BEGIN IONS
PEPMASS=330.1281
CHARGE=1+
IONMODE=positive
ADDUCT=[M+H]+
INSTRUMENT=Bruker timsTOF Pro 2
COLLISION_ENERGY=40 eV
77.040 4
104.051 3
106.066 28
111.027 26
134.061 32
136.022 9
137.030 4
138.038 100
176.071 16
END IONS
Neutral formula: C17H19N3O2S. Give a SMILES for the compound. O=C(C)NCc1ccc(C(=O)NC2CCc3ncsc3C2)cc1.
